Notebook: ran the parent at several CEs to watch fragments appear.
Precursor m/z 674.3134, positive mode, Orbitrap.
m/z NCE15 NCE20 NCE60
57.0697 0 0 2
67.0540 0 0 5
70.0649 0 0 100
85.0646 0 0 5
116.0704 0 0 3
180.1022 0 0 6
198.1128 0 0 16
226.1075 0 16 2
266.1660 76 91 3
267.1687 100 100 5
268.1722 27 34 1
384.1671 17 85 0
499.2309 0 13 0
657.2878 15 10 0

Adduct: [M+NH4]+
Formula: C30H44N2O14
Smiles: O=C(OCOC(=O)C1CCCN1C(=O)CCCCC(=O)N1CCCC1C(=O)OCOC(=O)OC1CCOCC1)OC1CCOCC1
Name: amyloid P-IN-1
